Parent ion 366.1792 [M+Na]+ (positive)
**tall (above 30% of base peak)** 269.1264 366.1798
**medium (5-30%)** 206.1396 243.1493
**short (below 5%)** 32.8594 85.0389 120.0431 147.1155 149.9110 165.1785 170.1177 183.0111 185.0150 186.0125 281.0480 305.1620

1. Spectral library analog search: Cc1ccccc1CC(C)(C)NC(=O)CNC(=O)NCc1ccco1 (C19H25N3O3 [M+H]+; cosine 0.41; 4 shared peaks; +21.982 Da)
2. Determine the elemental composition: C19H25N3O3
3. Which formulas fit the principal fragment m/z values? 269.1264 C14H18N2NaO2+
4. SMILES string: Cc1cccc(C(C)(C)CNC(=O)CNC(=O)NCc2ccco2)c1
5. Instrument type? Bruker timsTOF Pro 2
6. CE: 40 eV
7. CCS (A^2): 270.3
